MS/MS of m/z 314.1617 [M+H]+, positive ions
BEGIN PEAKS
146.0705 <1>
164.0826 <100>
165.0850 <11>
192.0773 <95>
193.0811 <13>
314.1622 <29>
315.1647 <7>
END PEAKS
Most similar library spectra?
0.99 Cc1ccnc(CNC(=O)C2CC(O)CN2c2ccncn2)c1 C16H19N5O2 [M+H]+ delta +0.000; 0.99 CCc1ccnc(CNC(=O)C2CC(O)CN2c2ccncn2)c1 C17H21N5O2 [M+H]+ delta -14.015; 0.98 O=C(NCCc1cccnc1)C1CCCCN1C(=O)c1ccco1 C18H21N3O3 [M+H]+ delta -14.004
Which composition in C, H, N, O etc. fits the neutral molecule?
C16H19N5O2
Anyone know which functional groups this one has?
amide, alcohol, pyridine, pyrrolidine, pyrimidine
Elucidated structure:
Cc1ccc(CNC(=O)C2CC(O)CN2c2ccncn2)nc1
Instrument:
Bruker timsTOF Pro 2
Which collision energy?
20 eV
Collision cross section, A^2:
180.0
